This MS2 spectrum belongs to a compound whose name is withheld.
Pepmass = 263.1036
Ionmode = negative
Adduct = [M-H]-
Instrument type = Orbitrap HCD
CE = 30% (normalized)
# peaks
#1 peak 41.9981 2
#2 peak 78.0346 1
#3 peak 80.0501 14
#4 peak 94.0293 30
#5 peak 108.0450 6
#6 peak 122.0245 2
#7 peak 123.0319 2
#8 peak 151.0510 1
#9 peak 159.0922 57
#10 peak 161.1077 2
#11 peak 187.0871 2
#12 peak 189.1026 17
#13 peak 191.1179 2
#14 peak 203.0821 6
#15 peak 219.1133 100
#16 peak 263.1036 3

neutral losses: CO2 (carbon dioxide) to 219.1133
formula: C13H16N2O4
smiles: COc1ccnc(C(=O)NC(CC2CC2)C(=O)O)c1
